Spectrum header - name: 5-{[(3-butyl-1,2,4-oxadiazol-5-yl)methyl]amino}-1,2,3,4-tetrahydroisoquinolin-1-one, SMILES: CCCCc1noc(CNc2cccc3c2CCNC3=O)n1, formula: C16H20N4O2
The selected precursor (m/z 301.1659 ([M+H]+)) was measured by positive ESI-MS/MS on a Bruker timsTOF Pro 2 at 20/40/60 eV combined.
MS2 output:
m/z 115.055, 6 [C9H7+]; 117.058, 17 [C8H7N+]; 130.066, 10 [C9H8N+]; 131.061, 8 [C8H7N2+]; 132.068, 12 [C8H8N2+]; 132.081, 23 [C9H10N+]; 142.053, 5 [C9H6N2+]; 144.045, 10 [C9H6NO+]; 157.076, 7 [C10H9N2+]; 160.064, 97 [C9H8N2O+]; 175.087, 100 [C10H11N2O+]; 301.166, 26 [C16H21N4O2+].
Ion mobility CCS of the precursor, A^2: 178.4
